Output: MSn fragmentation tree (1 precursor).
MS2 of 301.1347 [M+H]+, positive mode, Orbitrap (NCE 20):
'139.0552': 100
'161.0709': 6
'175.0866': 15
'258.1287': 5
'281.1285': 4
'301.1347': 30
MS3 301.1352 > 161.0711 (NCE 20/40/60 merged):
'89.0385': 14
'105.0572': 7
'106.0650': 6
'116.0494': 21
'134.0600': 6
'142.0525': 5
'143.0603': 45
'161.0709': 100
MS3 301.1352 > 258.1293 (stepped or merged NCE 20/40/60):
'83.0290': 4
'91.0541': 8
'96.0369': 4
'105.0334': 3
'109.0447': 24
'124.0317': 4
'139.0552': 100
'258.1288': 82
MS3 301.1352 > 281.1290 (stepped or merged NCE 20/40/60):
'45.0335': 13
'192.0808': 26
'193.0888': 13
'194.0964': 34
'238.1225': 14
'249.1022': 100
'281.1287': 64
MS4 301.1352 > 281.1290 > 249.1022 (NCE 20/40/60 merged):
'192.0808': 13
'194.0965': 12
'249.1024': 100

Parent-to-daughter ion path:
C17H18FN2O2+ -(C8H9FO)-> C9H9N2O+
C17H18FN2O2+ -(CHNO)-> C16H17FNO+
C17H18FN2O2+ -(FH)-> C17H17N2O2+ -(CH4O)-> C16H13N2O+
formula: C17H17FN2O2
smiles: COc1cccc(CNc2ccc3c(c2)C(=O)NCC3)c1F
name: 7-{[(2-fluoro-3-methoxyphenyl)methyl]amino}-1,2,3,4-tetrahydroisoquinolin-1-one
